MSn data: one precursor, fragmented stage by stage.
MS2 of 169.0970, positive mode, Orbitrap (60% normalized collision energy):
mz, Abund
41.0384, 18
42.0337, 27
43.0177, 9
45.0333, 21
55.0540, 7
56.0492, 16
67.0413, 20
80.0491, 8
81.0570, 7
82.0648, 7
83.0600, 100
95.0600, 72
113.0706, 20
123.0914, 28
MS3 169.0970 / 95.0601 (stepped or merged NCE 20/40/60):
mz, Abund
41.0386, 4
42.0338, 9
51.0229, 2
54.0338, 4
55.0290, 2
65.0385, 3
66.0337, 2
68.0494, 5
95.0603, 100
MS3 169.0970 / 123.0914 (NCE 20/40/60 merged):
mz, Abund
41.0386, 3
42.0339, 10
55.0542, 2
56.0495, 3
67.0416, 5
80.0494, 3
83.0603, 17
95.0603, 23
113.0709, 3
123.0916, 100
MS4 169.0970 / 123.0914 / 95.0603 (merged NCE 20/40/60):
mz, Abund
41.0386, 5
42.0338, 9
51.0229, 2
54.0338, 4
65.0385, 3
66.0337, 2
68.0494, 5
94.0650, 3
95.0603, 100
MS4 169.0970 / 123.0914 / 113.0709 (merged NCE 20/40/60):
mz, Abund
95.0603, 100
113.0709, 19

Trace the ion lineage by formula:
C8H13N2O2+, minus C3H6O2 gives C5H7N2+
C8H13N2O2+, minus CH2O2 gives C7H11N2+, minus C2H4 gives C5H7N2+
Identify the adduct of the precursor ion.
[M+H]+
Chemical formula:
C8H12N2O2
Proposed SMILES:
CCC(C(=O)O)n1ccc(C)n1
